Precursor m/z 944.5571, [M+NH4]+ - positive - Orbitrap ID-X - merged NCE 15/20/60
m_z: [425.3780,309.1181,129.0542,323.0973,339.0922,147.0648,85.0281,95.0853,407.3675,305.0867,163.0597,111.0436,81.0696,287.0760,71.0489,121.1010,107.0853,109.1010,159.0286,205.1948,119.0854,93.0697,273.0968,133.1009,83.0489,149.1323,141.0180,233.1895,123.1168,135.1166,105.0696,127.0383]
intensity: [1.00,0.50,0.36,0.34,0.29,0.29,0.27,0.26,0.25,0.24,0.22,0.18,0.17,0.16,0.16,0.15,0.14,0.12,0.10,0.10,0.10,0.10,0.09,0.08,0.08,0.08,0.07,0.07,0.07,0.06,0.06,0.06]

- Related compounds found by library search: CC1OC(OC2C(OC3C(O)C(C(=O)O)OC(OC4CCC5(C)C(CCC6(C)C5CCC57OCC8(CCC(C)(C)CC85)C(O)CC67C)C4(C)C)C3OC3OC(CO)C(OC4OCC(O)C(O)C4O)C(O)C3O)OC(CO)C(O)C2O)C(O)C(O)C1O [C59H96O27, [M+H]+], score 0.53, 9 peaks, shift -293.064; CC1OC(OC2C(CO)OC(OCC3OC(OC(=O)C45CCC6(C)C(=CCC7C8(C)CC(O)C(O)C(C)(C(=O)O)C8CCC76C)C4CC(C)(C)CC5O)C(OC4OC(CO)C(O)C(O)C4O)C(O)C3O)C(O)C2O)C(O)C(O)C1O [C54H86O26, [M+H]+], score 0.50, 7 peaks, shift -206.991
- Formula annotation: C48H78O17
- Write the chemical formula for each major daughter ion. 425.3780 C30H49O+, 407.3675 C30H47+, 323.0973 C12H19O10+, 309.1181 C12H21O9+, 305.0867 C12H17O9+, 147.0648 C6H11O4+, 129.0542 C6H9O3+, 85.0281 C4H5O2+
- What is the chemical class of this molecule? Prenol lipids / Terpene glycosides
- Pathway, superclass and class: Terpenoids; Triterpenoids
- Report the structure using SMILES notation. CC1OC(OC2C(OC3C(OC4CCC5(C)C(CCC6(C)C5CC=C5C7CC(C)(C)CC(O)C7(C)CCC56C)C4(C)C)OC(C(=O)O)C(O)C3O)OC(CO)C(O)C2O)C(O)C(O)C1O
- Family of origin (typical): Fabaceae
